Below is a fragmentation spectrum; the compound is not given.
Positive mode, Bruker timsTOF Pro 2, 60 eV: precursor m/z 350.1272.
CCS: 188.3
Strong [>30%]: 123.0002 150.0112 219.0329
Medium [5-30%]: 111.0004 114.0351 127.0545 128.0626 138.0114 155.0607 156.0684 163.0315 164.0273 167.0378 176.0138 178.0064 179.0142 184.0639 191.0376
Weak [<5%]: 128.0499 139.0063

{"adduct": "[M+H]+", "formula": "C17H20ClN3O3", "smiles": "Cc1nn(-c2ccc(Cl)cc2)cc1C(=O)N1CC(CO)CC1CO"}
